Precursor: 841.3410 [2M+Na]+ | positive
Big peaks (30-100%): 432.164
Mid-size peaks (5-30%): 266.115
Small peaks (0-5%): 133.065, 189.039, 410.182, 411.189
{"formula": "C21H23N5O4", "smiles": "O=C(c1cc(C)cc(C)c1)N1CCCC(c2nc(-c3cn(C)c(=O)[nH]c3=O)no2)C1", "instrument": "Bruker timsTOF Pro 2", "collision_energy": "60 eV", "ccs": "281.3"}
